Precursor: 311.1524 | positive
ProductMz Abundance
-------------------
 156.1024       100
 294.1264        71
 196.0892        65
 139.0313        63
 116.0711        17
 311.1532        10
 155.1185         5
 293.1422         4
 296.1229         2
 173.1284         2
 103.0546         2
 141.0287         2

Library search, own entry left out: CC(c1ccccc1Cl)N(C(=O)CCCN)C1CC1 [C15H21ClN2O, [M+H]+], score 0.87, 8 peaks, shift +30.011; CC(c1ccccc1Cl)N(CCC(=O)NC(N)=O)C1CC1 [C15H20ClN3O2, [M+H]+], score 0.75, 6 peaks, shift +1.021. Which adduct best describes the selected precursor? [M+H]+. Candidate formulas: C16H23ClN2O2 (+1.0 ppm), C9H20ClFN8O (+6.0 ppm), C14H22ClF3N2 (+8.9 ppm), C13H27ClN2O2S (-9.8 ppm); 33 CHNOPSFCl formulas within 10 ppm. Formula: C16H23ClN2O2. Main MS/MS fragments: 294.1264 C16H21ClNO2+; 196.0892 C11H15ClN+; 156.1024 C8H14NO2+. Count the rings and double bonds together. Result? 6. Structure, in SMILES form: CC(c1ccccc1Cl)N(C(=O)CC(CN)CO)C1CC1. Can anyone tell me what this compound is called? 4-amino-N-[1-(2-chlorophenyl)ethyl]-N-cyclopropyl-3-(hydroxymethyl)butanamide. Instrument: Bruker timsTOF Pro 2. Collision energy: 20 eV. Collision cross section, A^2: 170.9.
